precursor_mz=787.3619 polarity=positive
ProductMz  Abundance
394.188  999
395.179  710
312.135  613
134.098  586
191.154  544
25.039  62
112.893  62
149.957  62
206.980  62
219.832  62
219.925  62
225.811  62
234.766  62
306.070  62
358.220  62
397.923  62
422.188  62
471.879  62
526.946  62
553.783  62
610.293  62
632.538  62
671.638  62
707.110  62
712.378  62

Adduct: [2M+H]+
Formula: C19H22F3N5O
Fragments: 191.154 C12H19N2+
Smiles: O=C(c1nnn(C2CC2)c1C(F)(F)F)N1CCN(CCc2ccccc2)CC1
Instrument: Bruker timsTOF Pro 2
Collision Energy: 60 eV
Ccs: 275.0
